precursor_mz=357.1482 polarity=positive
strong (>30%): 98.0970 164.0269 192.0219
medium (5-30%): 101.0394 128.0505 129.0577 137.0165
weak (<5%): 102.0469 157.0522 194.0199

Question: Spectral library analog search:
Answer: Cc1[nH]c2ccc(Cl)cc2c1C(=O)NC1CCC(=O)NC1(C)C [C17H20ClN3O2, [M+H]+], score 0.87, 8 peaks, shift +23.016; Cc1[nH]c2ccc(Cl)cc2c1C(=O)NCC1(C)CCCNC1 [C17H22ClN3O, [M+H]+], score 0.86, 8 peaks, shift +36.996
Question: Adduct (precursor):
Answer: [M+H]+
Question: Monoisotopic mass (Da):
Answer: 356.1404
Question: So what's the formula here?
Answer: C19H21ClN4O
Question: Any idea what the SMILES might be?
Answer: Cc1[nH]c2ccc(Cl)cc2c1C(=O)N1CCC(Cn2cccn2)CC1
Question: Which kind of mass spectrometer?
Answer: Bruker timsTOF Pro 2
Question: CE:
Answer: 60 eV
Question: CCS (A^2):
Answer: 182.9
